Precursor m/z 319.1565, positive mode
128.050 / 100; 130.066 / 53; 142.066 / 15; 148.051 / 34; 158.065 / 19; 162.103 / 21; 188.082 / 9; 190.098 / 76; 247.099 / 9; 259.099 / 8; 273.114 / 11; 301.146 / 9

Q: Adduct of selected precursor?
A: [M+H]+
Q: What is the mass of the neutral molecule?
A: 318.1481
Q: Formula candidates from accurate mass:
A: C10H25Cl2FN6 (-3.0 ppm), C19H18N4O (+3.7 ppm), C9H16F2N10O (+4.9 ppm), C8H20F2N6O5 (+9.1 ppm), C12H25ClF2N2O3 (-9.3 ppm); 38 CHNOPSFCl formulas within 10 ppm
Q: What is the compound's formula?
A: C19H18N4O
Q: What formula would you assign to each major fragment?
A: 190.098 C10H12N3O+; 162.103 C9H12N3+; 148.051 C7H6N3O+; 130.066 C9H8N+; 128.050 C9H6N+
Q: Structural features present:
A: amide, benzene ring, pyridine, pyrrolidine
Q: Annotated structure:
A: O=C(Nc1cccnc1N1CCCC1)c1ccc2ccccc2n1
Q: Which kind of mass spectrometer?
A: Bruker timsTOF Pro 2
Q: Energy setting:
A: 40 eV
Q: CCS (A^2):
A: 177.1
